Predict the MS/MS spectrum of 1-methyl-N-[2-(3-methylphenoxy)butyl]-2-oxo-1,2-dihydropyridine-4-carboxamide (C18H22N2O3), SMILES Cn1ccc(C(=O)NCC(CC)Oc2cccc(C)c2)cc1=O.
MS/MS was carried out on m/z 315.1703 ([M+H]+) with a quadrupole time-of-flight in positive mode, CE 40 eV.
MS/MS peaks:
mz, rel. int., assignment
207.113, 13, C11H15N2O2+
153.066, 79, C7H9N2O2+
136.077, 10, 
136.040, 100, C7H6NO2+
125.071, 17, C6H9N2O+
109.065, 7, C7H9O+
108.045, 38, C6H6NO+
81.070, 14, C6H9+
80.050, 24, C5H6N+
CCS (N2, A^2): 172.1
